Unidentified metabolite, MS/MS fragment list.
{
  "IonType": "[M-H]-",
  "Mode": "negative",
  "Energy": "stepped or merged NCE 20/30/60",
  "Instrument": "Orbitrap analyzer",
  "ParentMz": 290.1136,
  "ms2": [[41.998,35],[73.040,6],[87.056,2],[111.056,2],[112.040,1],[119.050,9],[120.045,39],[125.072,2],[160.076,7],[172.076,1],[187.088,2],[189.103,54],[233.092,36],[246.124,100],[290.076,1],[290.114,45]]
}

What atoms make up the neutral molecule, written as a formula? C14H17N3O4
Identify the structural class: Carboxylic acids and derivatives
State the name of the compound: Danegaptide
Any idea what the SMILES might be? NCC(=O)N1CC(NC(=O)c2ccccc2)CC1C(=O)O
